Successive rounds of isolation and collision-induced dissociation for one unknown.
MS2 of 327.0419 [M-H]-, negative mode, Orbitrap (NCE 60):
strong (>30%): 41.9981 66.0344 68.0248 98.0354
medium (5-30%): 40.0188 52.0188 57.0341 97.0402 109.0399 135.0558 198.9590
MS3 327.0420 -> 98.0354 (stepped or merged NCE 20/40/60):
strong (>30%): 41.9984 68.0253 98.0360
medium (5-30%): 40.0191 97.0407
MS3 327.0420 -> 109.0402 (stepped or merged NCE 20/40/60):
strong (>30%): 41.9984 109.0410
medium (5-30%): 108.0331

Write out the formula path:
C13H13Cl2N4O2- -(C10H9Cl2NO)-> C3H4N3O-
C13H13Cl2N4O2- -(C8H8Cl2N2O)-> C5H5N2O-
{"formula": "C13H14Cl2N4O2", "smiles": "CC(NC(=O)Cn1cc(CO)nn1)c1ccc(Cl)cc1Cl"}
